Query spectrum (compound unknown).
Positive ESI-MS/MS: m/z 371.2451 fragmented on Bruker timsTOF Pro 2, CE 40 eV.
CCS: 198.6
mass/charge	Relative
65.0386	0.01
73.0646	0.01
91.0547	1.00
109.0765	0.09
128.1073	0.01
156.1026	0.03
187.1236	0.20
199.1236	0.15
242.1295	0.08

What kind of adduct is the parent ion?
[M+H]+
Which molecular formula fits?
C21H30N4O2
SMILES:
Cc1nn(Cc2ccccc2)c(C)c1CNC(=O)N1CC(C)OC(C)(C)C1
Chemical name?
N-[(1-benzyl-3,5-dimethyl-1H-pyrazol-4-yl)methyl]-2,2,6-trimethylmorpholine-4-carboxamide
